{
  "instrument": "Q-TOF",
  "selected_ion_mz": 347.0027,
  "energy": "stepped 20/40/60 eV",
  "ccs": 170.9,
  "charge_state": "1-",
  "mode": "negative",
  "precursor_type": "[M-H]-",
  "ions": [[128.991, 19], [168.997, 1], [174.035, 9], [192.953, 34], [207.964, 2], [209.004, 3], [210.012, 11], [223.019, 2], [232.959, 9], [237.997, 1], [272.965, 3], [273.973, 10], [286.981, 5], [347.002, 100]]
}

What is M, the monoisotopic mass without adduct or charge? 348.0095. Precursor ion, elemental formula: C11H9ClFN4O4S-. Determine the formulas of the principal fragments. 286.981 C9H5ClFN4O2S-, 192.953 C6H3ClFO2S-, 128.991 C6H3ClF-. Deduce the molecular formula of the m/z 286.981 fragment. C9H5ClFN4O2S-. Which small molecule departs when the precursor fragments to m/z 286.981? C2H4O2. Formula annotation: C11H10ClFN4O4S. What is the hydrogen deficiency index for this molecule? 8. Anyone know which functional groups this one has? ester; methoxy; sulfonamide; benzene ring; aryl fluoride; aryl chloride. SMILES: COC(=O)Cn1cnc(NS(=O)(=O)c2ccc(F)c(Cl)c2)n1.
